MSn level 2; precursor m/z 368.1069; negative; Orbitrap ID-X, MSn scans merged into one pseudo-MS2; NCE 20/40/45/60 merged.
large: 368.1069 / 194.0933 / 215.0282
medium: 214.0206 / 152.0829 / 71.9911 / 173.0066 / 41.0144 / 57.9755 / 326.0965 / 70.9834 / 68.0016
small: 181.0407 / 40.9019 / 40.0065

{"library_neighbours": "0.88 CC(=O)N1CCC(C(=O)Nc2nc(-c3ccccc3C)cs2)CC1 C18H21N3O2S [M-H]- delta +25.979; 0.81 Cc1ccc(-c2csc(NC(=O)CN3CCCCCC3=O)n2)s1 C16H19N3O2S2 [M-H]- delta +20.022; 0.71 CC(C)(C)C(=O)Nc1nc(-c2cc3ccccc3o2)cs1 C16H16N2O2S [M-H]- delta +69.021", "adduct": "[M-H]-", "neutral_mass": "369.1147", "formula": "C19H19N3O3S", "fragments": "326.0965 C17H16N3O2S-, 215.0282 C11H7N2OS-, 214.0206 C11H6N2OS-", "smiles": "CC(=O)N1CCC(C(=O)Nc2nc(-c3cc4ccccc4o3)cs2)CC1"}
